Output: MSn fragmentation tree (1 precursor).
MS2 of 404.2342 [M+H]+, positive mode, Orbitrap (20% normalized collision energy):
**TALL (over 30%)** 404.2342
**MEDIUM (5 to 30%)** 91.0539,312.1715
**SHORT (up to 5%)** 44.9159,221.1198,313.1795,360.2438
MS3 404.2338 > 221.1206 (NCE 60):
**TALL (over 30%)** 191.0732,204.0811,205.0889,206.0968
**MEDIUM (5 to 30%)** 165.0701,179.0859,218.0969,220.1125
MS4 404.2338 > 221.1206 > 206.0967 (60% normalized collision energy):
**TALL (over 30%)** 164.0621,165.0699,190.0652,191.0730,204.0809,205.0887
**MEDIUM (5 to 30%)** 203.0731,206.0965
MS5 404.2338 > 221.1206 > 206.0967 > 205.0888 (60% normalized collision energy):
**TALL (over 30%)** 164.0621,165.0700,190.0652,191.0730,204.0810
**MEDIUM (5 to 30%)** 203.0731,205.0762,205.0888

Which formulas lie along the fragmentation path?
C25H30N3O2+ -(C9H15N2O2)-> C16H15N+ -(CH3)-> C15H12N+ -(H)-> C15H11N+
1. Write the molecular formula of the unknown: C25H29N3O2
2. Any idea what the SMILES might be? CN1CC(CNC(=O)OCc2ccccc2)CC2c3cccc4c3c(cn4C)CC21
3. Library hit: metergoline
